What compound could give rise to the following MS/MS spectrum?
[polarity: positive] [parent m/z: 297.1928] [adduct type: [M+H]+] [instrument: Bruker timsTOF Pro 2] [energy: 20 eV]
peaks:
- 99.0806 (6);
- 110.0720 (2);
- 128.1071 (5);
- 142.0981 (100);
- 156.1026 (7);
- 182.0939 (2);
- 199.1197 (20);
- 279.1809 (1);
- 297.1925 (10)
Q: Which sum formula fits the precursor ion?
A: C14H25N4O3+
Q: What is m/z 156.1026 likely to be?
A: C8H14NO2+
Q: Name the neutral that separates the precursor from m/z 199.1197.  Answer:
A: C6H10O
Q: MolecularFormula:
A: C14H24N4O3
Q: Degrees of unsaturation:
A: 5
Q: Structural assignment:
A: O(C)CCn1ccc(NC(=O)CNC(=O)CC(C)(C)C)n1
Q: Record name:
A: N-({[1-(2-methoxyethyl)-1H-pyrazol-3-yl]carbamoyl}methyl)-3,3-dimethylbutanamide
